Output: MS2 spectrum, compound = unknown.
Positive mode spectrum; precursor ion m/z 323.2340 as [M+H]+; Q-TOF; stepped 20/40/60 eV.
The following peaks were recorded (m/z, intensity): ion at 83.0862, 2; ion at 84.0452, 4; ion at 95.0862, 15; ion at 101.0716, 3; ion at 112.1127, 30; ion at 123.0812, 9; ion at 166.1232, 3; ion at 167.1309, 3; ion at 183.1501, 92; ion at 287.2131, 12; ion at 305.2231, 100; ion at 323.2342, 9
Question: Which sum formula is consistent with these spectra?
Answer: C18H30N2O3
Question: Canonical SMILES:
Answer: O=C(CC1(O)CCCCC1)NC1CCN(C2CCCCC2)C1=O
